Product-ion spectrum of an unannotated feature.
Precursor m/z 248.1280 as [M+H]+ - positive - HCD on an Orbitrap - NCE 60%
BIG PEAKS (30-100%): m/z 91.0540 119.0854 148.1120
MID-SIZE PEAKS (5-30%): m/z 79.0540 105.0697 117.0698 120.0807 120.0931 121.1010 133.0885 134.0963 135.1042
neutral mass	247.1208
precursor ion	C14H18NO3+
fragments	148.1120 C10H14N+, 134.0963 C9H12N+, 120.0807 C8H10N+, 119.0854 C9H11+, 117.0698 C9H9+
formula	C14H17NO3
rdbe	7
groups	carboxylic acid, lactam, benzene ring
smiles	C1(C(=O)O)CC(=O)N(c2c(C)cc(C)cc2C)C1
